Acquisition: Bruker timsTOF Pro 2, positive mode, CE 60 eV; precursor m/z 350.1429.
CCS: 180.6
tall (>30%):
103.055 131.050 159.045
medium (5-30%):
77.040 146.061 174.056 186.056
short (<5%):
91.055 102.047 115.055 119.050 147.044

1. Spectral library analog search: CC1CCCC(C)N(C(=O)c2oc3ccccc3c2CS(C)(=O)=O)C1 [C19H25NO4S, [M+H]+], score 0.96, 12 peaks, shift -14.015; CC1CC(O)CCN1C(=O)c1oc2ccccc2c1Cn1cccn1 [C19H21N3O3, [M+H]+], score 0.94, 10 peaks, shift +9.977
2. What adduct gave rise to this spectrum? [M+H]+
3. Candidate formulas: C18H23NO4S (+2.4 ppm), C14H22F2N3O3P (-3.0 ppm), C15H21F2NO6 (+5.5 ppm), C12H23ClF3N3O3 (-6.8 ppm), C9H22F2N5O5P (+8.5 ppm); 65 CHNOPSFCl formulas within 10 ppm
4. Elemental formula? C18H23NO4S
5. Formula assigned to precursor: C18H24NO4S+
6. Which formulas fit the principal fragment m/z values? 159.045 C10H7O2+; 131.050 C9H7O+; 103.055 C8H7+
7. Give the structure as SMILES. CCC1CCCCN1C(=O)c1oc2ccccc2c1CS(C)(=O)=O
8. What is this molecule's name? 2-ethyl-1-[3-(methanesulfonylmethyl)-1-benzofuran-2-carbonyl]piperidine
